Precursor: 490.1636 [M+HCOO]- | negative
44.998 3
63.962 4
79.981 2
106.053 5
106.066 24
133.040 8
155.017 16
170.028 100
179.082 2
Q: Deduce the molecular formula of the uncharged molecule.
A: C22H27N3O5S
Q: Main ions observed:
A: 170.028 C7H8NO2S-, 155.017 C7H7O2S-, 106.066 C7H8N-
Q: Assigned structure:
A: CCOC(=O)Nc1ccc(NC(=O)C2CCN(S(=O)(=O)c3ccc(C)cc3)CC2)cc1
Q: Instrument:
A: Orbitrap ID-X
Q: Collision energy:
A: NCE 60%
